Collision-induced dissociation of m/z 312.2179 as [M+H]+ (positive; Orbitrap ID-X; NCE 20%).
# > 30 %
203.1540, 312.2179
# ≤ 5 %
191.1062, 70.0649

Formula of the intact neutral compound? C18H25N5. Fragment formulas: 203.1540 C13H19N2+. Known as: 1-(2,3-dimethylphenyl)-4-({5H,6H,7H-pyrrolo[2,1-c][1,2,4]triazol-3-yl}methyl)piperazine. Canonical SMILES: N1(c2cccc(C)c2C)CCN(Cc2nnc3n2CCC3)CC1.
